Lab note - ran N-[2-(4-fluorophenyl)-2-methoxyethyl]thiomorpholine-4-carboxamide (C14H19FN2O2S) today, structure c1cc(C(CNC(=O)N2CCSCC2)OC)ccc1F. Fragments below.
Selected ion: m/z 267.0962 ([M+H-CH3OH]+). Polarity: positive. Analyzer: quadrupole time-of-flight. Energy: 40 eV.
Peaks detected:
# mz|I
130.0326|999
104.0529|568
87.0263|461
70.0288|379
76.0213|379
197.0601|323
141.0703|204
102.0008|131
136.0555|85
85.0106|57
132.0289|47
146.0402|45
